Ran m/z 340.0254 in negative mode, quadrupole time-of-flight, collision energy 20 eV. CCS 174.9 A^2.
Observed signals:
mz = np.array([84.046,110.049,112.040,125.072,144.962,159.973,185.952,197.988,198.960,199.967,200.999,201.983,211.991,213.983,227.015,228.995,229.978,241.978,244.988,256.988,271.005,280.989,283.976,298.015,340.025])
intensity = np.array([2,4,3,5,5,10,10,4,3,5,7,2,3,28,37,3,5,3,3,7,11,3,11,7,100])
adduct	[M-H]-
precursor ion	C14H12Cl2N3O3-
fragments	200.999 C8H7Cl2N2-, 185.952 C7H2Cl2NO-, 159.973 C6H4Cl2N-
formula	C14H13Cl2N3O3
rdbe	9
smiles	c1(C)noc(C)c1N(C)C(=O)C(=O)Nc1ccc(Cl)c(Cl)c1
name	N'-(3,4-dichlorophenyl)-N-(3,5-dimethyl-1,2-oxazol-4-yl)-N-methylethanediamide
